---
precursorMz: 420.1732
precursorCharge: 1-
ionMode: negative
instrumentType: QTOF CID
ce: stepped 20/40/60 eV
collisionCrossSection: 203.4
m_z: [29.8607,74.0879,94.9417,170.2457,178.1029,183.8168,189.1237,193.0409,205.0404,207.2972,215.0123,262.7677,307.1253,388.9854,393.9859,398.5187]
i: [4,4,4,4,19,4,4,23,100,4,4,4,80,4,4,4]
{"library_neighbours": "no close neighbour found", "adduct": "[M+HCOO]-", "candidate_formulas": "C23H22FN3O (+0.8 ppm), C16H30N3O3PS (+1.2 ppm), C15H32ClFNO4P (+2.3 ppm), C21H27FNO2P (-3.6 ppm), C15H26F5N3S (-4.7 ppm); 70 CHNOPSFCl formulas within 10 ppm", "formula": "C23H22FN3O", "fragments": "307.1253 C19H16FN2O-, 205.0404 C13H5N2O-", "smiles": "N#CCCCn1cc(C(=O)N(Cc2ccc(F)cc2)C2CC2)c2ccccc21", "name": "1-(3-cyanopropyl)-N-cyclopropyl-N-[(4-fluorophenyl)methyl]-1H-indole-3-carboxamide"}
